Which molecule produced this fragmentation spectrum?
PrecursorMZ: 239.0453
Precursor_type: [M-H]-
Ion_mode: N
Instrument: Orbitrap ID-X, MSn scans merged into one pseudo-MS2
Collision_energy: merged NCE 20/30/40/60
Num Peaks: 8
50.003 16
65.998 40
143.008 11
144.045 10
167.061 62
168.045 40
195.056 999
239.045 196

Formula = C13H8N2O3
Smiles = O=C(O)c1c[nH]c2c(ccc3cccnc32)c1=O
Name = 1,4-DPCA
